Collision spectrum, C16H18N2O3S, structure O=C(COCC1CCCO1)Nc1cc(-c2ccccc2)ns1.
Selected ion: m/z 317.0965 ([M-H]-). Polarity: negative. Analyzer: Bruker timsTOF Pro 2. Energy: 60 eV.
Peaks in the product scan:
[65.015, 17]
[70.984, 23]
[81.977, 31]
[138.997, 100]
[175.032, 22]
[176.017, 2]
[203.029, 4]
